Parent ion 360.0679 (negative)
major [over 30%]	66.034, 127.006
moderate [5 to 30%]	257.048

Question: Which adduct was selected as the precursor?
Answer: [M+Cl]-
Question: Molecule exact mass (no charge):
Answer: 325.0982
Question: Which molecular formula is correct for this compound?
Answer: C18H16ClN3O
Question: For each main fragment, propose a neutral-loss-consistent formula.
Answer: 257.048 C14H10ClN2O-; 66.034 C4H4N-
Question: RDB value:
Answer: 12
Question: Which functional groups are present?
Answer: amide; benzene ring; pyridine; aryl chloride
Question: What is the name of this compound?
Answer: EiM08-39230
Question: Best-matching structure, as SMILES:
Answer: O=C(CC(c1ccccc1)n1cccc1)Nc1ccc(Cl)nc1
Question: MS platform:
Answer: Orbitrap ID-X
Question: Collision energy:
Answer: NCE 60%
